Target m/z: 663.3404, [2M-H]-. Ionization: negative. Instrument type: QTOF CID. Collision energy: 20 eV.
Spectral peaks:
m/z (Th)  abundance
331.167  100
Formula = C18H24N2O4
Precursor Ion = C36H47N4O8-
